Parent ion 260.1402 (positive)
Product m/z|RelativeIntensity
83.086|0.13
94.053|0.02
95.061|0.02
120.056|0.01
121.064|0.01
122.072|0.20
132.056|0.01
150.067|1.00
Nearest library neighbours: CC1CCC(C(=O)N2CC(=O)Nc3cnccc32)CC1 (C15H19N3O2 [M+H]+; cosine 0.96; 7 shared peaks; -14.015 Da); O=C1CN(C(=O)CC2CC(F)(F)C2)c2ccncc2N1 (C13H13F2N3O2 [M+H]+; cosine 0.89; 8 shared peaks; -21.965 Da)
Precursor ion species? [M+H]+
Which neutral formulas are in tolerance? C12H22NO3P (-3.1 ppm), C14H17N3O2 (+3.3 ppm), C8H19F2N3O4 (-5.6 ppm); 13 CHNOPSFCl formulas within 10 ppm
What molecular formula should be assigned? C14H17N3O2
Which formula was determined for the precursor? C14H18N3O2+
Assign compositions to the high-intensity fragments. 150.067 C7H8N3O+, 122.072 C6H8N3+, 83.086 C6H11+
Annotation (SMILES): O=C1CN(C(=O)C2CCCCC2)c2ccncc2N1
Identified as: 1-cyclohexanecarbonyl-1H,2H,3H,4H-pyrido[3,4-b]pyrazin-3-one
MS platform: Bruker timsTOF Pro 2
Which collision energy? 40 eV
Collision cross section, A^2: 165.1
